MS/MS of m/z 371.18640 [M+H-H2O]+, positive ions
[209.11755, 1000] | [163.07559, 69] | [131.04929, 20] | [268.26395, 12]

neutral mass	388.1886
formula	C22H28O6
fragments	209.11755 C12H17O3+; 163.07559 C10H11O2+
class	Cinnamyl alcohols
smiles	COc1cc(C=CCO)ccc1OC(C)Cc1cc(OC)c(OC)c(OC)c1
instrument	Orbitrap ID-X
collision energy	15% (normalized)
